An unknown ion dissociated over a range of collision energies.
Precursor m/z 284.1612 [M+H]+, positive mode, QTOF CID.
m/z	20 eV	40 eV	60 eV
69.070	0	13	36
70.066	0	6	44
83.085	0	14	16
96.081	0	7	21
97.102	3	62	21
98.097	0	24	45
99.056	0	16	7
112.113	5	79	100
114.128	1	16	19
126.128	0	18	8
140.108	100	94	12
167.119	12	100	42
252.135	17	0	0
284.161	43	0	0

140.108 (C8H14NO+) dominates at low energy and 112.113 (C7H14N+) at high energy.
fragments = 252.135 C12H18N3O3+; 140.108 C8H14NO+; 126.128 C8H16N+; 114.128 C7H16N+; 112.113 C7H14N+; 99.056 C4H7N2O+; 98.097 C6H12N+; 97.102 C7H13+
formula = C13H21N3O4
smiles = COCc1nn(CC(=O)N2CC(C)CC(C)C2)c(=O)o1
